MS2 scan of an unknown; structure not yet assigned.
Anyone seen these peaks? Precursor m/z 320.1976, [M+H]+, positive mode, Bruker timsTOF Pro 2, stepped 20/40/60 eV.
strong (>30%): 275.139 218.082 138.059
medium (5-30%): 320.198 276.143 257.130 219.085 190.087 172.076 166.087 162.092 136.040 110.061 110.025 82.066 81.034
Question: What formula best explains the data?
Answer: C17H25N3O3
Question: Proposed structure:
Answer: CN(C)C(CNC(=O)C1(C(=O)NC2CC2)CCC1)c1ccco1
